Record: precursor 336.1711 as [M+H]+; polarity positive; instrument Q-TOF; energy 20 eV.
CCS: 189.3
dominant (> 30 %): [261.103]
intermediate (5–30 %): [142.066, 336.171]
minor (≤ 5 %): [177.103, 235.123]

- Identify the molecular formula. C20H21N3O2
- Main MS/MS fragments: 261.103 C17H13N2O+, 142.066 C10H8N+
- functional_groups: amide; alcohol; aniline nitrogen; benzene ring; pyridine
- Identify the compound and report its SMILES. CC(CO)NC(=O)c1ccc(NCc2cccc3cccnc23)cc1
